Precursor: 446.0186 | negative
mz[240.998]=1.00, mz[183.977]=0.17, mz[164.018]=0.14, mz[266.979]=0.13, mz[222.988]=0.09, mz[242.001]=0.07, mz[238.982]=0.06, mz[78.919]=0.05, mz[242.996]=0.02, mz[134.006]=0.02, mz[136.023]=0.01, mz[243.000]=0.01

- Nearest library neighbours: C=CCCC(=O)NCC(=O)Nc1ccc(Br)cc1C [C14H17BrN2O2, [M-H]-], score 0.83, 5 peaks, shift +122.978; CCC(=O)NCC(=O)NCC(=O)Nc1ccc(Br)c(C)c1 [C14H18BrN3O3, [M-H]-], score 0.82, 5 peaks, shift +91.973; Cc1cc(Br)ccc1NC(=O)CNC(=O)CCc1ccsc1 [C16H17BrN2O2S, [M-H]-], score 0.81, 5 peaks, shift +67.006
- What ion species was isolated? [M-H]-
- Neutral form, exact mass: 447.0252
- what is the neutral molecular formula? C19H18BrN3O3S
- Can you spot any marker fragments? 78.919 = bromide
- Which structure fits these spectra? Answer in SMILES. Cc1cc(Br)ccc1NC(=O)CNC(=O)CN1C(=O)CSc2ccccc21
- Any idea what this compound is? N-{[(4-bromo-2-methylphenyl)carbamoyl]methyl}-2-(3-oxo-3,4-dihydro-2H-1,4-benzothiazin-4-yl)acetamide
- Which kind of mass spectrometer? Bruker timsTOF Pro 2
- Which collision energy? 40 eV
- Collision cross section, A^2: 193.9
